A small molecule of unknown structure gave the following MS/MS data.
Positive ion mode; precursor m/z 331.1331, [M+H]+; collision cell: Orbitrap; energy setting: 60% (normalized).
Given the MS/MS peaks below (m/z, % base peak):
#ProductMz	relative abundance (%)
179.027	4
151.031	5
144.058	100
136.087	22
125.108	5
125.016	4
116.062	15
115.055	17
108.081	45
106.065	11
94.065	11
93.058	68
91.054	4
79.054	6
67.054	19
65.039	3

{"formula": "C17H19ClN4O", "smiles": "Cn1nnc2c1CCC(NC(=O)C1CC1c1ccc(Cl)cc1)C2"}
